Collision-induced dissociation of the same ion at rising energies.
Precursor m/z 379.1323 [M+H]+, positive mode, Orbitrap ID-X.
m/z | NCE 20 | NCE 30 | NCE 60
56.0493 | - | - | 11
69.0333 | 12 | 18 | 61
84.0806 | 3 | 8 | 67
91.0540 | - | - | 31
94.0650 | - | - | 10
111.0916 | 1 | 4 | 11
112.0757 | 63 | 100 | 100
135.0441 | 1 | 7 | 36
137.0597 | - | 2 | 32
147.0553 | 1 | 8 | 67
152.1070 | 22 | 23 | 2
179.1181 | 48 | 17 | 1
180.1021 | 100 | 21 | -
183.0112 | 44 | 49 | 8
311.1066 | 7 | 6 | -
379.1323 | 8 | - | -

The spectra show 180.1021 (C10H14NO2+) as the strongest signal at low energy, with 112.0757 (C6H10NO+) taking its place at high energy.
Question: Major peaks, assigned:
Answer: 183.0112 C8H7O3S+; 180.1021 C10H14NO2+; 179.1181 C10H15N2O+; 152.1070 C9H14NO+; 147.0553 C8H7N2O+; 137.0597 C8H9O2+; 135.0441 C8H7O2+; 112.0757 C6H10NO+
Question: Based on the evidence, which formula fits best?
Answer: C18H22N2O5S
Question: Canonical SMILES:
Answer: O=C(NS(=O)(=O)c1ccc2c(c1)CCO2)C1CCN(C(=O)C2CC2)CC1
